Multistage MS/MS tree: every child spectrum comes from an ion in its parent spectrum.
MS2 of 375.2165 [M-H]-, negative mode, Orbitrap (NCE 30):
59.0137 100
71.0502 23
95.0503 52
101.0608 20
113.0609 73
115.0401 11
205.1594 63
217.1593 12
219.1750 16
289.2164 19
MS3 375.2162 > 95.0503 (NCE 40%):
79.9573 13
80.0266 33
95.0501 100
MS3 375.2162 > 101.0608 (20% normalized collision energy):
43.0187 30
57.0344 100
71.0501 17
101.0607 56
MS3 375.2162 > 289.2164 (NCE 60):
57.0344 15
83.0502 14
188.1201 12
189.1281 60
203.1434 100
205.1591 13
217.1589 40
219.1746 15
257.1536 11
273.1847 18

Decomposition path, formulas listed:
C22H31O5- -(C16H24O4)-> C6H7O-
C22H31O5- -(C17H22O3)-> C5H9O2-
C22H31O5- -(C3H2O3)-> C19H29O2-
Provide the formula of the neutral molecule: C22H32O5. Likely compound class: Lipids and lipid-like molecules > Prenol lipids > Diterpenoids. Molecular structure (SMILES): CC(=O)OCC(=CC(=O)O)CCC1C(C)=CC(=O)C2C(C)(C)CCCC12C. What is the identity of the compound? 16-Acetoxy-6-oxo-7,13-labdadien-15-oic acid.
